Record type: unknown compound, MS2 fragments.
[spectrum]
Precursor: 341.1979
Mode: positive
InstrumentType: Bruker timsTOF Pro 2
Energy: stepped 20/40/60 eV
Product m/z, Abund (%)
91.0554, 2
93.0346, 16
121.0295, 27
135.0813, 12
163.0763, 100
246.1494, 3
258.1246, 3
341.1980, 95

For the [M+H]+ case the neutral comes to 341.1979 - 1.0073 = 340.1906 Da.
Taking C19H24N4O2 from the 39 candidates at 10 ppm (+2.1 ppm error, RDBE 10).
Peak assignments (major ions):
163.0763 C10H11O2+, loss of C9H14N4
135.0813 C9H11O+, loss of C10H14N4O
121.0295 C7H5O2+, loss of C12H20N4
93.0346 C6H5O+, loss of C13H20N4O
Fragment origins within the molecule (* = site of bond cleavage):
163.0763 *C(=O)c1cccc(OCCC)c1
135.0813 *c1cccc(OCCC)c1
121.0295 *Oc1cccc(C(*)=O)c1
93.0346 *Oc1cccc(*)c1
So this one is N-[1-(3-propoxybenzoyl)piperidin-4-yl]pyridazin-3-amine, C19H24N4O2, with SMILES C1CN(C(=O)c2cccc(OCCC)c2)CCC1Nc1cccnn1.
